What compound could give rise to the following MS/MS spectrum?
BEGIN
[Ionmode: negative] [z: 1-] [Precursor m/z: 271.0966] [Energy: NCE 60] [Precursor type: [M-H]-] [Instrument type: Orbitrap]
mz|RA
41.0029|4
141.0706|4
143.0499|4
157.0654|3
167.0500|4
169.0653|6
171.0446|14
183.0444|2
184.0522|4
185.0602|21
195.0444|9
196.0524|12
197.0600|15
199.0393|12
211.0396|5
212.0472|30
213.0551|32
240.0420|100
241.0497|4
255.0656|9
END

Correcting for [M-H]-, the parent compound comes out at 271.0966 + 1.0073 = 272.1039 Da.
Against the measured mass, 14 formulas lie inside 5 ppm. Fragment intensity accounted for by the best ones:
C14H18F2OS -2.8 ppm, 70%
C16H16O4 -3.6 ppm, 100%
C7H18FN4O4P -4.0 ppm, 99%
C8H18ClFN4O3 -4.7 ppm, 70%
Equal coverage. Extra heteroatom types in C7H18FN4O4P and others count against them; C16H16O4 stands (-3.6 ppm, RDBE 9).
Fragments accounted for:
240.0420 C14H8O4-, loss of C2H7
213.0551 C13H9O3-, loss of C3H6O
212.0472 C13H8O3-, loss of C3H7O
197.0600 C13H9O2-, loss of C3H6O2 (methyl acetate or propionic acid)
196.0524 C13H8O2-, loss of C3H7O2
Bond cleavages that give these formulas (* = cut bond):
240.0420 *Oc1cc(C=Cc2ccc(O)c(O)c2)cc(O*)c1
Structure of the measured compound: 3'-Hydroxypterostilbene, C16H16O4, COc1cc(C=Cc2ccc(O)c(O)c2)cc(OC)c1.
NP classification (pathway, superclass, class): Shikimates and Phenylpropanoids; Stilbenoids
